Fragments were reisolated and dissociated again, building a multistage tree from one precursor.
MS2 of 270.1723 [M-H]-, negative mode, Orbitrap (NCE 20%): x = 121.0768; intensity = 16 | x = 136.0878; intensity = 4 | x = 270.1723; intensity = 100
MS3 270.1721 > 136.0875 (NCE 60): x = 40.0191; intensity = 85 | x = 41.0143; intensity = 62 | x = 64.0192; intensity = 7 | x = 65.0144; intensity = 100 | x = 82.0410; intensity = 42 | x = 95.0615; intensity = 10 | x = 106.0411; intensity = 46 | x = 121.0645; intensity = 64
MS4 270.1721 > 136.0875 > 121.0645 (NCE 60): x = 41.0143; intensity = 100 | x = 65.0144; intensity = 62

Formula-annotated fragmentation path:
C15H20N5- -(C8H10N2)-> C7H10N3- -(CH3)-> C6H7N3-
Formula: C15H21N5
Smiles: CCc1cc(N2CCC(c3ncc[nH]3)CC2)nc(C)n1
